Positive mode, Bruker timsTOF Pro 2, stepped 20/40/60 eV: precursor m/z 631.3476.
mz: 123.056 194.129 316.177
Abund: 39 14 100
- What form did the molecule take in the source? [2M+H]+
- Neutral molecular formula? C16H21N5O2
- Functional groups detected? amide; pyrrolidine; pyrazole
- Give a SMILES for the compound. Cc1noc(C23CCCC2CN(C(=O)c2n[nH]c(C)c2C)C3)n1
